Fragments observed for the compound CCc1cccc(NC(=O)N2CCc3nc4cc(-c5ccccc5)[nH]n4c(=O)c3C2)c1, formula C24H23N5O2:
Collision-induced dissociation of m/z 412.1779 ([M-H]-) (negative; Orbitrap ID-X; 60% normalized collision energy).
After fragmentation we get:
strong (>30%): 208.077 236.083 [C14H10N3O-] 265.110 [C15H13N4O-]
medium (5-30%): 195.069 223.075 [C13H9N3O-]
weak (<5%): 181.053 182.072 [C11H8N3-] 184.051 221.072 [C14H9N2O-] 227.059 237.103 [C15H13N2O-]
